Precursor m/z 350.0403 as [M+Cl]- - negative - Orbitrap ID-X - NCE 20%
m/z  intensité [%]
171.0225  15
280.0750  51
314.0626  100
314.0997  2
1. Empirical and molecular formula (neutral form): C12H17N3O3S2
2. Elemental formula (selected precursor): C12H17ClN3O3S2-
3. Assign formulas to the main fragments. 314.0626 C12H16N3O3S2-
4. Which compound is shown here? 4-({[(tetrahydro-2-furanylmethyl)amino]carbothioyl}amino)benzenesulfonamide
5. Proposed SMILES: NS(=O)(=O)c1ccc(NC(=S)NCC2CCCO2)cc1
